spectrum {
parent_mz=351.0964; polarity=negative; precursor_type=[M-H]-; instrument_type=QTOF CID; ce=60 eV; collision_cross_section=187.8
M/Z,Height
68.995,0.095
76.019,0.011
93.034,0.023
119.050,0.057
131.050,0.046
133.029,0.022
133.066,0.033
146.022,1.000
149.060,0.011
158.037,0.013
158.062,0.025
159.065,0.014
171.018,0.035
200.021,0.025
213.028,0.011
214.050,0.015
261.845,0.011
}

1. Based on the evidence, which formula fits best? C17H15F3N2O3
2. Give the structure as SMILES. O=C(NC1(CO)COc2ccccc2C1)c1ccc(C(F)(F)F)nc1
3. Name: N-[3-(hydroxymethyl)-3,4-dihydro-2H-1-benzopyran-3-yl]-6-(trifluoromethyl)pyridine-3-carboxamide
